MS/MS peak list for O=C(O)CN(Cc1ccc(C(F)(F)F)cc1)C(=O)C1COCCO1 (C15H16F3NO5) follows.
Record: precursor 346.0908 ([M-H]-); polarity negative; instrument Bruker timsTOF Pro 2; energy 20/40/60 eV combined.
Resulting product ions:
145.027: 5 C7H4F3-, 159.043: 100 C8H6F3-, 168.063: 6 C9H8F2N-, 214.048: 10 C10H7F3NO-, 230.079: 12 C11H11F3NO-, 240.064: 23 C12H9F3NO-, 258.074: 10, 284.090: 5 C14H13F3NO2-, 302.099: 8 C14H15F3NO3-, 346.091: 77 C15H15F3NO5-
CCS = 195.1
